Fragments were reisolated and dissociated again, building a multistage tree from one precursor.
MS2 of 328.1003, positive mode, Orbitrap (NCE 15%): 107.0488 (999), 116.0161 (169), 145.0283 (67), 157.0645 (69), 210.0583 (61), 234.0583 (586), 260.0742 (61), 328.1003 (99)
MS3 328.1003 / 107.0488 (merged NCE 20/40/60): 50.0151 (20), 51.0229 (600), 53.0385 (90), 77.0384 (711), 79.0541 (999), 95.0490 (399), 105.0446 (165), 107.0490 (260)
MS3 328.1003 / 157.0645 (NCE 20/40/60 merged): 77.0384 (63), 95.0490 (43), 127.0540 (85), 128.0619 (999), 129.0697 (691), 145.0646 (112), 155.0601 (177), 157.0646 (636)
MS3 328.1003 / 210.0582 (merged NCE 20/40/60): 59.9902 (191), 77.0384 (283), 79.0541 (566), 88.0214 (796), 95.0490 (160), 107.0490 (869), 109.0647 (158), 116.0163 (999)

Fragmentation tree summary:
C18H18NO3S+, minus C11H11NO2S gives C7H7O+
C18H18NO3S+, minus C8H6O gives C10H12NO2S+
Ion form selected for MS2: [M+H]+. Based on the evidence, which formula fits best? C18H17NO3S. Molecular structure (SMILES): O=C(c1cc2ccccc2o1)N1CCSC(c2ccco2)CC1.
